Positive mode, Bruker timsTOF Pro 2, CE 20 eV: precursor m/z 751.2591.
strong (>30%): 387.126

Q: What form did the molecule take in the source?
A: [2M+Na]+
Q: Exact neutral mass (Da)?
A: 364.1347
Q: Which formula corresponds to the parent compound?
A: C17H18F2N4O3
Q: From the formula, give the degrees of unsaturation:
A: 10
